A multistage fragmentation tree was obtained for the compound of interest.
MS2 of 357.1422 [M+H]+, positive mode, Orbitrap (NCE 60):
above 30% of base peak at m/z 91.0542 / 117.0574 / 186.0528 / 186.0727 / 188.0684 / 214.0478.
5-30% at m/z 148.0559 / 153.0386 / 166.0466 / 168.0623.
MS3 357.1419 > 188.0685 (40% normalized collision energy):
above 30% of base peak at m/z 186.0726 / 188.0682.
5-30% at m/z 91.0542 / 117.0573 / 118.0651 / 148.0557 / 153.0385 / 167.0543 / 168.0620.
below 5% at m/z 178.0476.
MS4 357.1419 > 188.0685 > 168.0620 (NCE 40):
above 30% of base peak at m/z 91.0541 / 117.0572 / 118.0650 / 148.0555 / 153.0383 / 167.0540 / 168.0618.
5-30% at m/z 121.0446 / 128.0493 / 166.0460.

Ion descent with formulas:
C17H20F3N2O3+ -(C8H11NO3)-> C9H9F3N+ -(FH)-> C9H8F2N+
1. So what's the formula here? C17H19F3N2O3
2. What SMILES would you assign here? FC(F)(F)c1cc(C(=O)N2CCCC(CC(=O)O)C2)cc(C2CC2)n1
